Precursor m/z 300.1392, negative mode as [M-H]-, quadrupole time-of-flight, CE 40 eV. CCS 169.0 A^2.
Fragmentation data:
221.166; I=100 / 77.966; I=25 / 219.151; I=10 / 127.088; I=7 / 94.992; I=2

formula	C13H23N3O3S
smiles	NS(=O)(=O)N1CCC(C(=O)NC(C2CC2)C2CC2)CC1
